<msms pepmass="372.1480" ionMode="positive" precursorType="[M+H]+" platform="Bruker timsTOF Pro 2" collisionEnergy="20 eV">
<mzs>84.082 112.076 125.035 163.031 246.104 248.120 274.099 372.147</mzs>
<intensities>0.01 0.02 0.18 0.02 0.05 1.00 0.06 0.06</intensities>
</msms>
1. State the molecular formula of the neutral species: C18H18FN5O3
2. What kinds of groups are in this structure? urea; benzene ring; piperidine; aryl fluoride
3. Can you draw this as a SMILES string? Cc1cc(NC(=O)N2CCCC(c3nc(-c4cccc(F)c4)no3)C2)no1
